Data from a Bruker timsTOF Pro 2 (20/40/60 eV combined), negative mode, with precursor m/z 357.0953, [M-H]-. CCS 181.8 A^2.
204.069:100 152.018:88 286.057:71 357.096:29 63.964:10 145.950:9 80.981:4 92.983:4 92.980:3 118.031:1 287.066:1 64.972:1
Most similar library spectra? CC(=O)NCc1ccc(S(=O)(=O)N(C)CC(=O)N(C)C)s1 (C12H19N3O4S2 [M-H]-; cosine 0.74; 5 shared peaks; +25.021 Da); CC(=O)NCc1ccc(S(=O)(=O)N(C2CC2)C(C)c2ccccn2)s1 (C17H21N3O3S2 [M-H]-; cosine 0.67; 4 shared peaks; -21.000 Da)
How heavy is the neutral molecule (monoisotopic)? 358.1021
Give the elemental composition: C15H22N2O4S2
Determine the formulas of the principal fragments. 286.057 C12H16NO3S2-; 204.069 C8H14NO3S-; 152.018 C7H6NOS-; 145.950 C4H2O2S2-; 80.981 C4HS-; 63.964 O2S-
The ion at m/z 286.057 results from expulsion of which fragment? C3H5NO
Structure, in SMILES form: CC(=O)NCc1ccc(S(=O)(=O)N(CC2CCOC2)C2CC2)s1
